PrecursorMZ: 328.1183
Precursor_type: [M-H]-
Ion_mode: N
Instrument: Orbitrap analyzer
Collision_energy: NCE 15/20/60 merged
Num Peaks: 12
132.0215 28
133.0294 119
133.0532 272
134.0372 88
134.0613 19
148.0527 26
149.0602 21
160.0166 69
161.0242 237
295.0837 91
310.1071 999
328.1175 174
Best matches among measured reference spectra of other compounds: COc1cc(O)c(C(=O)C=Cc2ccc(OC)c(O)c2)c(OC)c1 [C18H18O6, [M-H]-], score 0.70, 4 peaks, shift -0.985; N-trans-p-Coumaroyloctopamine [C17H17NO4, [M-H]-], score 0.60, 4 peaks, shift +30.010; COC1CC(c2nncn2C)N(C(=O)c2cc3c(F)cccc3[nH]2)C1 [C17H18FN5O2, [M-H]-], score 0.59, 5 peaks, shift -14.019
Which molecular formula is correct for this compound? C18H19NO5
Proposed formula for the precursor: C18H18NO5-
What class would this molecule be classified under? Hydroxycinnamic acids and derivatives
Annotation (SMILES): COc1cc(C=CC(=O)NCC(O)c2ccc(O)cc2)ccc1O
Annotated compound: N-Feruloyloctopamine
Reported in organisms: Solanum melongena, Caroxylon tetrandrum, Solanum tuberosum, Antidesma pentandrum and 1 more
